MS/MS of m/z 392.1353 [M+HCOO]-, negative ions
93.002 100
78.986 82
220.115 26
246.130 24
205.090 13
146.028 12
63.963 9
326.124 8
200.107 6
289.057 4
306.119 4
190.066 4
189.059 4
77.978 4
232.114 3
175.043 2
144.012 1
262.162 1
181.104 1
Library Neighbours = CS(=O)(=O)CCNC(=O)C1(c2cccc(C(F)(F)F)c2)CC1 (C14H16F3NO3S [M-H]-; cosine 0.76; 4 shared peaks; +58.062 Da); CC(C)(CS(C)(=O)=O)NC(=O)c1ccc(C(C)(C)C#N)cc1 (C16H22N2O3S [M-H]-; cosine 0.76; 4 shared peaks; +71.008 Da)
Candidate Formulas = C16H23F2NO3S (+1.2 ppm), C13H28Cl2FN3S (+1.7 ppm), C17H16F3N5 (+3.8 ppm), C10H26ClN5O4S (-6.6 ppm), C12H25ClF2N3O2P (+8.6 ppm); 65 CHNOPSFCl formulas within 10 ppm
Formula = C16H23F2NO3S
Fragments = 326.124 C16H21FNO3S-; 246.130 C15H17FNO-; 205.090 C9H17O3S-; 200.107 C13H14NO-; 146.028 C5H8NO2S-; 93.002 C2H5O2S-; 78.986 CH3O2S-; 63.963 O2S-
Smiles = CC(C)(C)C(NC(=O)CCCS(C)(=O)=O)c1ccc(F)cc1F
Instrument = Bruker timsTOF Pro 2
Collision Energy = 40 eV
Ccs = 187.3
